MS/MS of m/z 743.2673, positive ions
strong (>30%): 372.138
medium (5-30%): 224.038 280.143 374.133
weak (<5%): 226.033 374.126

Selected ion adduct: [2M+H]+. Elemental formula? C19H21N3O3S. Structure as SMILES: O=C(c1ccc(N2CCCS2(=O)=O)cc1)N1CCCC1c1ccncc1. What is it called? 2-{4-[2-(pyridin-4-yl)pyrrolidine-1-carbonyl]phenyl}-1lambda6,2-thiazolidine-1,1-dione. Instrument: Bruker timsTOF Pro 2. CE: 60 eV. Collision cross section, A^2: 260.7.
